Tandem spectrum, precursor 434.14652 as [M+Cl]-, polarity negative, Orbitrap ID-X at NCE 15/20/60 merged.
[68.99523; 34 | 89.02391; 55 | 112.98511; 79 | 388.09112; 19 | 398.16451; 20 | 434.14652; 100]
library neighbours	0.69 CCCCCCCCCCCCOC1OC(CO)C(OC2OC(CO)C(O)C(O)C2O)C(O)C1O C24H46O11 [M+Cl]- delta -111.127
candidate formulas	C10H26F4N7O3P (+0.1 ppm), C19H24F3N3O3 (+0.4 ppm), C17H26F5N3S (+0.9 ppm), C22H26FN3OS (-2.4 ppm), C18H29ClF3NO3 (-4.2 ppm); 49 CHNOPSFCl formulas within 5 ppm
formula	C19H24F3N3O3
smiles	CC(C)N(CC(N)=O)C(=O)C1CCN(C(=O)c2ccc(C(F)(F)F)cc2)CC1
